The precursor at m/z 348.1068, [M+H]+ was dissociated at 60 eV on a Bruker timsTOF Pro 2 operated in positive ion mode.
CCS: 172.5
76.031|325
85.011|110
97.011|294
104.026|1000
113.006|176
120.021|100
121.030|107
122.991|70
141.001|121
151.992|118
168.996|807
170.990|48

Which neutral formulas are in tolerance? C18H18FNO3S (+1.1 ppm), C17H17NO7 (-2.8 ppm), C10H22FN3O5S2 (+3.0 ppm), C11H22ClNO9 (+3.5 ppm), C10H17N7O5S (-4.8 ppm); 83 CHNOPSFCl formulas within 10 ppm. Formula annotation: C18H18FNO3S. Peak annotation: 168.996 C7H5O3S+; 151.992 C7H4O2S+; 141.001 C6H5O2S+; 104.026 C7H4O+; 97.011 C5H5S+; 76.031 C6H4+. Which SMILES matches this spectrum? O=C(c1ccccc1S(=O)(=O)C(C)C)N1CCc2ccc(F)cc21.
